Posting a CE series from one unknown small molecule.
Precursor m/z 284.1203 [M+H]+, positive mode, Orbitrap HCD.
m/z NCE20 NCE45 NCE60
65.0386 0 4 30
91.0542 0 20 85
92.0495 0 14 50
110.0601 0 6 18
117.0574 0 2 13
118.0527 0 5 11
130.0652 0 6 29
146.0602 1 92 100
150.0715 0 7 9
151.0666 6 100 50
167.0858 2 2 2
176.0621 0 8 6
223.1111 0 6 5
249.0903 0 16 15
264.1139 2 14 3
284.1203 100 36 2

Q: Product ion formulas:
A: 264.1139 C16H14N3O+, 249.0903 C15H11N3O+, 151.0666 C8H8FN2+, 91.0542 C7H7+
Q: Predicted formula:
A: C16H14FN3O
Q: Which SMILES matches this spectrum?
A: c1(-n2c(CF)nc3ccc(N)cc3c2=O)ccccc1C
Q: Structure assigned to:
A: afloqualone
